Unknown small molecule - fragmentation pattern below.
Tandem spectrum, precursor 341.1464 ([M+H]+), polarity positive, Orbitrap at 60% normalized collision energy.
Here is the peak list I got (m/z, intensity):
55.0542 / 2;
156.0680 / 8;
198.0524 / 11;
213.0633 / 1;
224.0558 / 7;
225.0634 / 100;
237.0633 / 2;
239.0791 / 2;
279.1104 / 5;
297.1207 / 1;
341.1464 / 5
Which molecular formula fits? C17H19F3N2O2. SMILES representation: OCCOC1CCN(c2ccnc3cc(C(F)(F)F)ccc23)CC1.
